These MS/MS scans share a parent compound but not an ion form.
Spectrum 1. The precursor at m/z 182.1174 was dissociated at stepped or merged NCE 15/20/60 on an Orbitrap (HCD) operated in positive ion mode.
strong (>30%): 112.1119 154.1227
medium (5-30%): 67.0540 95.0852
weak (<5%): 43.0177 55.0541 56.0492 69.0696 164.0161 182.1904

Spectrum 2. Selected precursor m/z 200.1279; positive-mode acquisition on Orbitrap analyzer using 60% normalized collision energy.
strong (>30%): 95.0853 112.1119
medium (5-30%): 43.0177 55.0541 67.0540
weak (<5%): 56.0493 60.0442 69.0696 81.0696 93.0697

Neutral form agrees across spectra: 199.1207 from 182.1174 as [M+H-H2O]+; 199.1206 from 200.1279 as [M+H]+.
FORMULA	C10H17NO3
FRAGMENTS	from the [M+H]+ precursor, 112.1119 C7H14N+, 95.0853 C7H11+, 67.0540 C5H7+, 55.0541 C4H7+, 43.0177 C2H3O+
SMILES	CC(=O)NC1(C(=O)O)CCCCCC1
NAME	1-acetamidocycloheptane-1-carboxylic acid
